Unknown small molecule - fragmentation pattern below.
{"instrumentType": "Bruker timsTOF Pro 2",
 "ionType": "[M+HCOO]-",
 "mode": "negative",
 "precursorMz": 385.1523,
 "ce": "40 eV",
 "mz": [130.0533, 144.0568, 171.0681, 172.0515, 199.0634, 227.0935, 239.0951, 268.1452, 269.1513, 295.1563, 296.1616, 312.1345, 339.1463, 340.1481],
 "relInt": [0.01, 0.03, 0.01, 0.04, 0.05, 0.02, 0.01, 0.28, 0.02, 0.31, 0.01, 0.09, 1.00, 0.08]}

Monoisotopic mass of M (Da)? 340.1535. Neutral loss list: CH2O2 (formic acid from the adduct) to 339.1463. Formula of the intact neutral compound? C18H20N4O3. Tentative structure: O=C(O)C12CCC(C(=O)NCc3cccc(-n4cncn4)c3)(CC1)C2. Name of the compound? 4-({[3-(1H-1,2,4-triazol-1-yl)phenyl]methyl}carbamoyl)bicyclo[2.2.1]heptane-1-carboxylic acid.
